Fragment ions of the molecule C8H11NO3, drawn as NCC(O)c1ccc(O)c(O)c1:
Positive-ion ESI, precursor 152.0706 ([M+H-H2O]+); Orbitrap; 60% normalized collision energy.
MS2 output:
51.023 12
53.038 13
55.018 8
77.038 21 C6H5+
79.054 57 C6H7+
81.033 19 C5H5O+
89.038 18 C7H5+
95.049 100 C6H7O+
106.065 9 C7H8N+
107.049 26 C7H7O+
123.044 9 C7H7O2+
